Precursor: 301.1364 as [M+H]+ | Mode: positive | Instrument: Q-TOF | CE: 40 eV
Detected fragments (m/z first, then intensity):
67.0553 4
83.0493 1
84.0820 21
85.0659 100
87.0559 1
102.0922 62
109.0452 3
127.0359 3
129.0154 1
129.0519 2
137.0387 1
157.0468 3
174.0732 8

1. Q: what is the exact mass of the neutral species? 300.1285
2. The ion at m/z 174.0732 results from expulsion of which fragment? C6H9NO2
3. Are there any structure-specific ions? 109.0452 = fluorobenzyl
4. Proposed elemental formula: C14H18F2N2O3
5. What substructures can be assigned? urea; benzene ring; aryl fluoride
6. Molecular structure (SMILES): N(CCOc1ccc(F)cc1F)C(=O)NCC1CCCO1
7. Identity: 1-[2-(2,4-difluorophenoxy)ethyl]-3-[(oxolan-2-yl)methyl]urea
